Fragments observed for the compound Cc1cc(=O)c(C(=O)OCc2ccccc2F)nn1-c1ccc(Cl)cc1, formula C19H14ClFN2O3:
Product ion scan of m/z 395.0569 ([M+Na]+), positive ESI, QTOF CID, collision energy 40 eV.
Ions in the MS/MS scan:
strong (>30%): 109.0453
medium (5-30%): 219.0311 241.0167 395.0624
weak (<5%): 111.0810 120.0808 219.0357 289.0157
Ion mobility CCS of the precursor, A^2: 196.6
